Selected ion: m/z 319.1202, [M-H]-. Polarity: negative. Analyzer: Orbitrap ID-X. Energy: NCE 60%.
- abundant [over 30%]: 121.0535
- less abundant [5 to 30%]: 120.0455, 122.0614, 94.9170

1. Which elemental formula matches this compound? C18H16N4O2
2. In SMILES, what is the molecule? O=C(Cn1nc(C2CC2)ccc1=O)Nc1cccc2ncccc12
